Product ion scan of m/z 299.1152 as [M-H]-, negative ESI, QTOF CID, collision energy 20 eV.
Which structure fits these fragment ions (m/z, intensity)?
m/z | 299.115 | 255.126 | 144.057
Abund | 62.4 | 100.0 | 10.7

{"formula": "C15H16N4O3", "smiles": "O=C(O)C1CCCN(C(=O)c2cccc(-n3cncn3)c2)C1", "name": "1-[3-(1H-1,2,4-triazol-1-yl)benzoyl]piperidine-3-carboxylic acid"}
